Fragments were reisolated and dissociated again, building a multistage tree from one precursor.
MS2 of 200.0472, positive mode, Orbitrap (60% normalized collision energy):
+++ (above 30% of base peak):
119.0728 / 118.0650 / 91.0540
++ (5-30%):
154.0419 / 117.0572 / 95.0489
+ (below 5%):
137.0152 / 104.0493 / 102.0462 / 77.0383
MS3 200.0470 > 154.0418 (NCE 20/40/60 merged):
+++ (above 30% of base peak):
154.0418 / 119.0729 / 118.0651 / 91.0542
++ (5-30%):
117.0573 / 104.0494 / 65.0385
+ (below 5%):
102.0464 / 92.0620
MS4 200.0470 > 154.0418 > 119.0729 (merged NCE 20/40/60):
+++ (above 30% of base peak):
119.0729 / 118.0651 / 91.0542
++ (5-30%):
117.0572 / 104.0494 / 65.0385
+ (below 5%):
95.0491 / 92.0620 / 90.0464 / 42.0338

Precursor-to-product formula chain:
C9H11ClNO2+ -(CH2O2)-> C8H9ClN+ -(Cl)-> C8H9N+
1. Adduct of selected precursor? [M+H]+
2. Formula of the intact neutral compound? C9H10ClNO2
3. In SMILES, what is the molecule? c1(CC(N)C(=O)O)ccccc1Cl
